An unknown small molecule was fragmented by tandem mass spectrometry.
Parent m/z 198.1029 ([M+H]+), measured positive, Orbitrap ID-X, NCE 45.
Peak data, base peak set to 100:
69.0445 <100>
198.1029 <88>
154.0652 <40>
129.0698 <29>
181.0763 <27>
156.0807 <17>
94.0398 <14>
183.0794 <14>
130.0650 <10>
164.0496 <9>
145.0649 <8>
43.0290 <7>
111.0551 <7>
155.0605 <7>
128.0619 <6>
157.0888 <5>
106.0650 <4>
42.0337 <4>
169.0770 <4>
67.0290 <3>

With [M+H]+ as the ion type, we get M = 198.1029 - 1.0073 = 197.0956.
How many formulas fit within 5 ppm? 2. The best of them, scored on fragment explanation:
C12H11N3 +1.7 ppm, 91%
C9H12FN3O -4.1 ppm, 59%
Note: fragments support C12H11N3 best. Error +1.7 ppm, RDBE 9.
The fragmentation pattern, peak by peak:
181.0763 C12H9N2+, loss of ammonia (H3N)
164.0496 C12H6N+, loss of H6N2
94.0398 C4H4N3+, loss of C8H8
These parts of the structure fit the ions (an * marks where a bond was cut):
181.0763 *c1nccc(C=Cc2ccccc2)n1
94.0398 *c1ccnc(N)n1
Annotation: Nc1nccc(C=Cc2ccccc2)n1, C12H11N3
Can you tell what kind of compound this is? Benzene and substituted derivatives / Styrenes
